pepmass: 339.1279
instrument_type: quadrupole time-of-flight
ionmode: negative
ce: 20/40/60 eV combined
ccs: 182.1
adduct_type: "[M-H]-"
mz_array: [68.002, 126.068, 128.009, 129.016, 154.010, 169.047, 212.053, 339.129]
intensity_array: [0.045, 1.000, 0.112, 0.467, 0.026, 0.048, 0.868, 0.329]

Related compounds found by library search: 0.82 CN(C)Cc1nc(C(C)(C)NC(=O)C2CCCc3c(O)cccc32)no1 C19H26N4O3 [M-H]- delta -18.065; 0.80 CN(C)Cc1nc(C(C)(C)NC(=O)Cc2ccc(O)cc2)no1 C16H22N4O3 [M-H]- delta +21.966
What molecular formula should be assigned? C15H18F2N4O3
Identify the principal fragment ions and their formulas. 212.053 C10H8F2NO2-; 129.016 C6H3F2O-; 126.068 C5H8N3O-; 68.002 C2N2O-
In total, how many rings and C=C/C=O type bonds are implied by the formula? 8
Any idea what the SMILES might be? CN(C)Cc1nc(C(C)(C)NC(=O)c2cc(F)c(O)c(F)c2)no1
